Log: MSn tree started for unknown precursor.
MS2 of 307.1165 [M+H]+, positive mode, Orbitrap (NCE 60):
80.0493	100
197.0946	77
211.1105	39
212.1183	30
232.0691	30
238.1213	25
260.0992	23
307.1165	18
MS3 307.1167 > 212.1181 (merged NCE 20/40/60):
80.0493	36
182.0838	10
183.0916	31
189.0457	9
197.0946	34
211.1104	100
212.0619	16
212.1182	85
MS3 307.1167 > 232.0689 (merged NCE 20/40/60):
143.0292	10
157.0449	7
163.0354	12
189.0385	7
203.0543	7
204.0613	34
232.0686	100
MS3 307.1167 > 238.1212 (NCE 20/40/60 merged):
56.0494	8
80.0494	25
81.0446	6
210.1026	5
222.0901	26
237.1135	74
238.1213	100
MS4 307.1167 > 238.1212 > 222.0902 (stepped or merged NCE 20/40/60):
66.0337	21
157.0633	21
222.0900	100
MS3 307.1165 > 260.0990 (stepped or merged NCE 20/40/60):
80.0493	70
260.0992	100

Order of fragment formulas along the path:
C15H14F3N4+ -(CF3)-> C14H14N4+ -(CH4)-> C13H10N4+
C15H14F3N4+ -(CH2FN)-> C14H12F2N3+
1. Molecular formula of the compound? C15H13F3N4
2. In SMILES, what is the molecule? c1(-c2ccccc2)c(C(F)(F)F)nn2c(NC)cc(C)nc12
